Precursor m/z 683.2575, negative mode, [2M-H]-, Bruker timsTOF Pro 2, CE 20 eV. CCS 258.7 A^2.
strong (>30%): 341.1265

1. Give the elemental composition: C17H18N4O4
2. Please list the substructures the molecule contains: carboxylic acid; amide; lactam; benzene ring; pyrazole
3. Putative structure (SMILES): Cc1ccc(N2CC(C(=O)Nc3ccn(CC(=O)O)n3)CC2=O)cc1
4. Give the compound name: 2-{3-[1-(4-methylphenyl)-5-oxopyrrolidine-3-amido]-1H-pyrazol-1-yl}acetic acid
